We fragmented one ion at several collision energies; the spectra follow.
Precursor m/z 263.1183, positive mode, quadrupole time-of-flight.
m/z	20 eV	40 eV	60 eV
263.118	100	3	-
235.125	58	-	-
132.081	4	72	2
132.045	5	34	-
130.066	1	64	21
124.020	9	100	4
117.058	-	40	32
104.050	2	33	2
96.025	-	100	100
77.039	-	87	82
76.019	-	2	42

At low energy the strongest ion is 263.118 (C14H16FN2O2+), but at high energy 96.025 (C5H3FN+) outgrows it.
1. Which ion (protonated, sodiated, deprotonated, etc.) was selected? [M+H-CH3OH]+
2. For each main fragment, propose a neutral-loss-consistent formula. 235.125 C13H16FN2O+, 132.081 C9H10N+, 124.020 C6H3FNO+, 117.058 C8H7N+, 104.050 C7H6N+, 96.025 C5H3FN+, 77.039 C6H5+
3. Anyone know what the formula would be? C15H19FN2O3
4. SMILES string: COC(=O)C1(N(C)C(=O)c2cncc(F)c2)CCCCC1
5. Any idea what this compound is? methyl 1-(N-methyl-5-fluoropyridine-3-amido)cyclohexane-1-carboxylate
